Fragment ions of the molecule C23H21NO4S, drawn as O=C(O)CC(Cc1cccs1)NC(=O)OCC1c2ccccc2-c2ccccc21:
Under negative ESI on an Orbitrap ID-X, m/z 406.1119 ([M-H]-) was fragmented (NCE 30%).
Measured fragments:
• m/z: 41.9982, int: 7
• m/z: 86.0246, int: 2
• m/z: 123.0274, int: 80
• m/z: 184.0439, int: 100
